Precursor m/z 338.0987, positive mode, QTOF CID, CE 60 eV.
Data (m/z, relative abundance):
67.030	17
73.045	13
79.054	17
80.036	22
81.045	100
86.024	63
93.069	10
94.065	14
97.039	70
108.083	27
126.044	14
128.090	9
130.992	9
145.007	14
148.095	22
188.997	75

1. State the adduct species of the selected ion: [M+H]+
2. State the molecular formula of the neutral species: C12H17F2N3O4S
3. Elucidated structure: CC1CN(S(=O)(=O)c2cnn(CC(=O)O)c2)CC(C)C1(F)F
